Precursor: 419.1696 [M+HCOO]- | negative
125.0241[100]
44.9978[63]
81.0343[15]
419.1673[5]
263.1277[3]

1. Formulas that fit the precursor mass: C12H25F3N6O2S (+0.6 ppm), C19H25F3O4 (+2.4 ppm), C25H26OS (+2.6 ppm), C11H24F2N6O6 (-3.1 ppm), C21H26O6 (-4.1 ppm); 38 CHNOPSFCl formulas within 5 ppm
2. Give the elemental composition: C21H26O6
3. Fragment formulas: 125.0241 C6H5O3-, 81.0343 C5H5O-, 44.9978 CHO2-
4. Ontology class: Organoheterocyclic compounds / Naphthofurans
5. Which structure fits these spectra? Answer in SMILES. O1CC2=CC(OC(=O)C=CC=CC=O)C3C(C)(C)CCCC3(C)C2(O)C1=O
6. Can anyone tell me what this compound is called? Ustusolate e
7. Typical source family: Trichocomaceae
8. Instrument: Orbitrap ID-X
9. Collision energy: NCE 15/20/60 merged
